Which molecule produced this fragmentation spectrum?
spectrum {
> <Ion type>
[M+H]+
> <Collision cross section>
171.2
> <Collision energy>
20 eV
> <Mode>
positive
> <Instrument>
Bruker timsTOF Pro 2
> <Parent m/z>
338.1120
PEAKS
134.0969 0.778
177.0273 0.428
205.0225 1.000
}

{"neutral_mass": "337.1038", "precursor_ion": "C16H15F3N3O2+", "fragments": "205.0225 C7H4F3N2O2+, 177.0273 C6H4F3N2O+, 134.0969 C9H12N+", "formula": "C16H14F3N3O2", "rdbe": "10", "groups": "amide; benzene ring; trifluoromethyl", "smiles": "CC1Cc2ccccc2N1C(=O)Cn1nc(C(F)(F)F)ccc1=O"}
